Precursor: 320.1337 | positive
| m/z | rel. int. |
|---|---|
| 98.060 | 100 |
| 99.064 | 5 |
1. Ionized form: [M+H]+
2. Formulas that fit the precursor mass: C12H16F3N5O2 (+2.6 ppm), C14H17N5O4 (-5.1 ppm), C13H25Cl2F2NO (-5.3 ppm); 38 CHNOPSFCl formulas within 10 ppm
3. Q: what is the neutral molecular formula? C12H16F3N5O2
4. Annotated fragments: 98.060 C5H8NO+
5. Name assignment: 2-(1-methyl-5-oxopyrrolidin-2-yl)-N-[3,3,3-trifluoro-2-(1H-1,2,4-triazol-1-yl)propyl]acetamide
6. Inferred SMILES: FC(F)(F)C(CNC(=O)CC1CCC(=O)N1C)n1cncn1
7. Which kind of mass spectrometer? Bruker timsTOF Pro 2
8. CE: 40 eV
9. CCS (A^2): 157.7
